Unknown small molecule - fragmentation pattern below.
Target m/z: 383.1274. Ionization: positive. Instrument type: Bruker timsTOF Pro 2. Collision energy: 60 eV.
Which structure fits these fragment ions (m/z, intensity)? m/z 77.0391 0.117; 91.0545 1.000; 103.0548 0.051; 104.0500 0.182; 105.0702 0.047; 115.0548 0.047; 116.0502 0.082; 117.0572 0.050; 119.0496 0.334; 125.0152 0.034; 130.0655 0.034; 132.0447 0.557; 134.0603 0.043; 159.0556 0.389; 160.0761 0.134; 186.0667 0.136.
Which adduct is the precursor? [M+H]+
Molecular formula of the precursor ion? C20H20ClN4O2+
What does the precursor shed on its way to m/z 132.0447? C12H14ClN3O
Diagnostic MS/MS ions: 91.0545 = benzyl/tropylium, 77.0391 = phenyl
Elemental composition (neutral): C20H19ClN4O2
Structure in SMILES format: O=C(c1ccccc1Cn1cncn1)N1CCOC(c2cccc(Cl)c2)C1
